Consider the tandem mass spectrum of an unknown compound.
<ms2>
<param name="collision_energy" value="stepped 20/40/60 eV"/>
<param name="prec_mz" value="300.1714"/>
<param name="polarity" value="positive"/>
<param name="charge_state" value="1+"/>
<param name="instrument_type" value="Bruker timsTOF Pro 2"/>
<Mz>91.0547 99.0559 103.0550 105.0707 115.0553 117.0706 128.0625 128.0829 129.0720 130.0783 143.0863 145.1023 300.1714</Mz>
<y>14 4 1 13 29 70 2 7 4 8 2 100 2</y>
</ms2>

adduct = [M+H]+
formula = C17H21N3O2
groups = amide, benzene ring
smiles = n1nc(CC)oc1CNC(=O)C1(c2ccccc2C)CCC1
name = N-[(5-ethyl-1,3,4-oxadiazol-2-yl)methyl]-1-(2-methylphenyl)cyclobutane-1-carboxamide
